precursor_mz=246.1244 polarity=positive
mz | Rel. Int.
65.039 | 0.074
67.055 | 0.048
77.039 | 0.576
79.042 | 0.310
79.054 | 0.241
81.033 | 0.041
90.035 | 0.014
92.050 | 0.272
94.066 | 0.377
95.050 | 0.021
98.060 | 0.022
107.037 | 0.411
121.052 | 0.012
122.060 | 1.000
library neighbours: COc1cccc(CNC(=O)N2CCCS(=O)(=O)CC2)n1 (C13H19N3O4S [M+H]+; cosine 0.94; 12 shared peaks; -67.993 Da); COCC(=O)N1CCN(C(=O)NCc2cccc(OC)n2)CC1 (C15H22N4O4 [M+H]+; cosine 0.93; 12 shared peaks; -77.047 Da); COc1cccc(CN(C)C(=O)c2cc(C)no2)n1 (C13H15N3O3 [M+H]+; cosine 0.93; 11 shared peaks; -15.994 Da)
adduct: [M+H]+
candidate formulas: C10H16FN3O3 (-1.8 ppm), C13H15N3O2 (+2.8 ppm), C12H20ClNO2 (-4.6 ppm); 10 CHNOPSFCl formulas within 10 ppm
formula: C13H15N3O2
fragments: 122.060 C7H8NO+, 107.037 C6H5NO+, 77.039 C6H5+
name: 3-[(6-methoxypyridin-2-yl)methyl]-5,6-dimethyl-3,4-dihydropyrimidin-4-one
smiles: COc1cccc(Cn2cnc(C)c(C)c2=O)n1
instrument: Bruker timsTOF Pro 2
collision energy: 40 eV
ccs: 155.3
